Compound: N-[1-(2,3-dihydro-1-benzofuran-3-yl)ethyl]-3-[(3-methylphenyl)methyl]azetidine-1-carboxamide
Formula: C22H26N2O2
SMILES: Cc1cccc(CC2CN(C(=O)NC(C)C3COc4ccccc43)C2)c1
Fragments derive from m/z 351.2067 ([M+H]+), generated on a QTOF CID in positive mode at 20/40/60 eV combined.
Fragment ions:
mz,intensity,formula
91.0544,69,C7H7+
105.0703,43,C8H9+
107.0494,5,C7H7O+
115.0546,10,C9H7+
117.0703,14,C9H9+
119.0861,7,C9H11+
127.0545,4,C10H7+
128.0628,19,C10H8+
129.0699,15,C10H9+
130.0781,32,C10H10+
143.0863,68,C11H11+
145.1020,100,C11H13+
147.0812,38,C10H11O+
162.1286,18,C11H16N+
205.1340,6,C12H17N2O+
351.2073,57,C22H27N2O2+
CCS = 185.0
